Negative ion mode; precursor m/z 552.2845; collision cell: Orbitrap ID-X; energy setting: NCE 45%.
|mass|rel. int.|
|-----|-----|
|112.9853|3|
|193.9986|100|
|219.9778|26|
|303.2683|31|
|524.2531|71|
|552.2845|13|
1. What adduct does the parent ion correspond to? [M-H]-
2. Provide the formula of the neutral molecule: C31H43ClF3NO2
3. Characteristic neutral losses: C2H4 (ethylene) to 524.2531
4. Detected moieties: amide, benzene ring, trifluoromethyl, aryl chloride, long alkyl chain
5. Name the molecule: CTPB
6. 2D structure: FC(F)(F)c1cc(NC(=O)c2c(CCCCCCCCCCCCCCC)cccc2OCC)ccc1Cl
